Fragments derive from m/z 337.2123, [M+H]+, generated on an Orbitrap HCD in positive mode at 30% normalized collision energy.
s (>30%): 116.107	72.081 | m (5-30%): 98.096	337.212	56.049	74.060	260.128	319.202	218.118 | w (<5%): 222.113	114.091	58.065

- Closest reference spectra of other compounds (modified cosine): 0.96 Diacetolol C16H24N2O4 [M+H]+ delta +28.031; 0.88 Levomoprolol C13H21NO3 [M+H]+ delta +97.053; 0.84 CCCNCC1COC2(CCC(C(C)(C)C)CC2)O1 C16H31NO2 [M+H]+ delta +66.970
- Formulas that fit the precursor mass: C18H28N2O4 (+0.3 ppm), C21H27F3 (-4.3 ppm), C16H33O5P (-4.6 ppm); 13 CHNOPSFCl formulas within 5 ppm
- So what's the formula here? C18H28N2O4
- Chemical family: Organic oxygen compounds > Organooxygen compounds > Carbonyl compounds
- Predicted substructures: amide, ketone, alcohol, secondary amine, benzene ring
- Inferred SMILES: CCCC(=O)Nc1ccc(OCC(O)CNC(C)C)c(C(C)=O)c1
- Compound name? acebutolol
